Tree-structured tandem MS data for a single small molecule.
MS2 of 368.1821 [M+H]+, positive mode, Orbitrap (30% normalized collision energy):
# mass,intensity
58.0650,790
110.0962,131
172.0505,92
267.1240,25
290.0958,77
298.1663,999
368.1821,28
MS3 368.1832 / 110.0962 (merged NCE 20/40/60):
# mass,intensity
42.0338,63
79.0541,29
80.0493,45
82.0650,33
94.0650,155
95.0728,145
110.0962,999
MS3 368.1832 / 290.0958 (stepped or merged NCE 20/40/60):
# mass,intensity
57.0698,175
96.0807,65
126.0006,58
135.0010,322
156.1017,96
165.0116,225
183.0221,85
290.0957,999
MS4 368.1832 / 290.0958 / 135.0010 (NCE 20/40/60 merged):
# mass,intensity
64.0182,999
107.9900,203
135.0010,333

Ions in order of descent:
C18H22N7O2+, minus C11H10N6O2 gives C7H12N+
Which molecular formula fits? C18H21N7O2
Structure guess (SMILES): O=C(NCC1CCCN(Cc2ncon2)C1)c1cccc(-n2cncn2)c1
